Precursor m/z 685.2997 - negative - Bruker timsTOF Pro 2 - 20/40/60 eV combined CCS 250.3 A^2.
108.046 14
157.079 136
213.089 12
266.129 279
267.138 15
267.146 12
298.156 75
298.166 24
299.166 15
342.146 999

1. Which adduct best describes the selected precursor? [2M-H]-
2. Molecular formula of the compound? C18H21N3O4
3. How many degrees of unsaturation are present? 10
4. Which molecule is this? 1-(2,3-dimethylquinoxaline-6-carbonyl)-3-(methoxymethyl)pyrrolidine-3-carboxylic acid
5. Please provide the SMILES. COCC1(C(=O)O)CCN(C(=O)c2ccc3nc(C)c(C)nc3c2)C1
